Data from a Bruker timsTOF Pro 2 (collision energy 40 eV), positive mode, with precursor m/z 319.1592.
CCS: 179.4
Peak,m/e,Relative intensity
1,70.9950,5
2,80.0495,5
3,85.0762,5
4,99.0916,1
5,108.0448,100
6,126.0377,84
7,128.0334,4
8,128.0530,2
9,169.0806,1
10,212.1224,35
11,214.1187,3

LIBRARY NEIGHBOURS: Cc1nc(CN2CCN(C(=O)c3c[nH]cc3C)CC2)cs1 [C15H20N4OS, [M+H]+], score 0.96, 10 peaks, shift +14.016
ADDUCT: [M+H]+
FORMULA: C16H22N4OS
PRECURSOR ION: C16H23N4OS+
FRAGMENTS: 212.1224 C10H18N3S+; 126.0377 C6H8NS+; 108.0448 C6H6NO+; 85.0762 C4H9N2+; 80.0495 C5H6N+
SMILES: CCc1nc(CN2CCN(C(=O)c3c[nH]cc3C)CC2)cs1
